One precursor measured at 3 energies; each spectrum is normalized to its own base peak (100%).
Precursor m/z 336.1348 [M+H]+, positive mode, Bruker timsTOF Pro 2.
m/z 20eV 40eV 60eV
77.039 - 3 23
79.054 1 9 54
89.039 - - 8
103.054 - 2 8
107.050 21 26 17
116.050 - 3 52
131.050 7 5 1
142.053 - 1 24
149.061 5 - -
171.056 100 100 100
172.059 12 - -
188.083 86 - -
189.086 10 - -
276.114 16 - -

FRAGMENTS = 276.114 C17H14N3O+, 188.083 C10H10N3O+, 171.056 C10H7N2O+, 142.053 C9H6N2+, 116.050 C8H6N+, 79.054 C6H7+, 77.039 C6H5+
FORMULA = C19H17N3O3
SMILES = O=C(O)CC(NC(=O)c1ccn(-c2ccccc2)n1)c1ccccc1
